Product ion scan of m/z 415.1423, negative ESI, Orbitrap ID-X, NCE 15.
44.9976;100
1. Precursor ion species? [M+HCOO]-
2. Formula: C19H19FN4O3
3. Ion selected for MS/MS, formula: C20H20FN4O5-
4. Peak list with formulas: 44.9976 CHO2-
5. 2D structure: CCOC(=O)c1cn(CC)c2cc(-n3cc(C4CC4)nn3)c(F)cc2c1=O
